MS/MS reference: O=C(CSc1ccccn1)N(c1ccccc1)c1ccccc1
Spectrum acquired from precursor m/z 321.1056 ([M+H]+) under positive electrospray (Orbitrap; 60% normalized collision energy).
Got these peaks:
High [>30%]: [124.0213 [C6H6NS+]]
Mid [5-30%]: [96.0441	152.0164 [C7H6NOS+]]
